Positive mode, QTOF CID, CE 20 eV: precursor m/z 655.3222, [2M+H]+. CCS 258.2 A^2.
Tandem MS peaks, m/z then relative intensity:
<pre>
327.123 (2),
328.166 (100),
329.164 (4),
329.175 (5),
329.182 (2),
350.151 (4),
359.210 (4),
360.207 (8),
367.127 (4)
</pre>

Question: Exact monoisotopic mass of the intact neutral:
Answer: 327.1583
Question: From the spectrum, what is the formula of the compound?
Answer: C18H21N3O3
